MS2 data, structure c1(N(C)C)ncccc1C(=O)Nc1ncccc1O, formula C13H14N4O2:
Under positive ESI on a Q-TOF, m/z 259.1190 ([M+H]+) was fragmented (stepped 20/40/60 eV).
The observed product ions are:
78.035	12
80.051	4
92.050	3
94.066	4
121.077	11
149.072	100
259.120	5
CCS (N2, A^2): 155.7
